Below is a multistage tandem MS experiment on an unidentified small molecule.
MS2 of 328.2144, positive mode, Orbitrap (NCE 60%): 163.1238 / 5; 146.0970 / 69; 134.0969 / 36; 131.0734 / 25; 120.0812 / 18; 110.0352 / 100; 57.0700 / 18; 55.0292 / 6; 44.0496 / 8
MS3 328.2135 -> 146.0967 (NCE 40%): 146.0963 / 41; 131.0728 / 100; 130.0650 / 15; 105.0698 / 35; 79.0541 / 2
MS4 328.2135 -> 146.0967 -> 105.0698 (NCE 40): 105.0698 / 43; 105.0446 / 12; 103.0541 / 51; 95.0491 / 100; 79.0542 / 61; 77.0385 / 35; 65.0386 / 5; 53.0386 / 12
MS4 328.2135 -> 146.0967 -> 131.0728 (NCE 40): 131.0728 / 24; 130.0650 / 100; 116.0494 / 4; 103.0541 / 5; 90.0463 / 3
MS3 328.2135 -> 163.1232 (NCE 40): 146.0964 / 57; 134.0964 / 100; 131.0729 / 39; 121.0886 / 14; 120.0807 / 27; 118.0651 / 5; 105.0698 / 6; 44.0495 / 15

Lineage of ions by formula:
C18H26N5O+ -(C8H14N4O)-> C10H12N+ -(C2H3N)-> C8H9+
C18H26N5O+ -(C8H14N4O)-> C10H12N+ -(CH3)-> C9H9N+
C18H26N5O+ -(C8H11N3O)-> C10H15N2+
{"adduct": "[M+H]+", "formula": "C18H25N5O", "smiles": "CN1CCN(C(=O)Nc2cnn(C(C)(C)C)c2)Cc2ccccc21"}
